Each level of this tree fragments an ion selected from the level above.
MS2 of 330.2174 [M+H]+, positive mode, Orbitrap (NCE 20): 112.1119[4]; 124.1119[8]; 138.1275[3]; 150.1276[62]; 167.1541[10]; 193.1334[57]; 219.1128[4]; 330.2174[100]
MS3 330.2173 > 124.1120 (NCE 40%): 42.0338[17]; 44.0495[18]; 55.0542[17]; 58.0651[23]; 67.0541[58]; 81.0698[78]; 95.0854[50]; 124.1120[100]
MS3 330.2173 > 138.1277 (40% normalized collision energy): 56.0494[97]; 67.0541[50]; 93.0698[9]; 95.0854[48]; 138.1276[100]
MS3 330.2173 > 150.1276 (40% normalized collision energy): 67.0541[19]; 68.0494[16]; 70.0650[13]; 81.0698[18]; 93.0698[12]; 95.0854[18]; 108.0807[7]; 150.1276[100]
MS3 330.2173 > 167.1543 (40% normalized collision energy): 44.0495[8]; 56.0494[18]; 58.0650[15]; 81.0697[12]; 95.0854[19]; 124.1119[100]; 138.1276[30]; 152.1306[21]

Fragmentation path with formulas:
C19H28N3O2+ -(C11H14N2O2)-> C8H14N+
C19H28N3O2+ -(C10H12N2O2)-> C9H16N+
C19H28N3O2+ -(C9H12N2O2)-> C10H16N+
C19H28N3O2+ -(C9H9NO2)-> C10H19N2+
Formula	C19H27N3O2
Smiles	CCOc1ccc(NC(=O)N2CC(N3CC4CCCC4C3)C2)cc1
